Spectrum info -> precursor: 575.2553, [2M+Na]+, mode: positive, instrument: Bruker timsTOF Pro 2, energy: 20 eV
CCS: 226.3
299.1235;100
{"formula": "C12H16N6O2", "precursor_ion": "C24H32N12NaO4+"}
